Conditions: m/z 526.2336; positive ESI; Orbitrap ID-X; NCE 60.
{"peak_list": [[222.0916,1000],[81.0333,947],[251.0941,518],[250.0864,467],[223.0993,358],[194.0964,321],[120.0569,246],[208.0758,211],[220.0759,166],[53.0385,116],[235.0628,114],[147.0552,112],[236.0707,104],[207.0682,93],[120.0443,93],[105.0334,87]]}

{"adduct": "[M+H]+", "precursor_ion": "C31H32N3O5+", "formula": "C31H31N3O5", "rdbe": "18", "smiles": "COc1ccc(C2Nc3ccccc3C(=O)N2Cc2ccco2)cc1COc1c(C)cc(NC(C)=O)cc1C"}
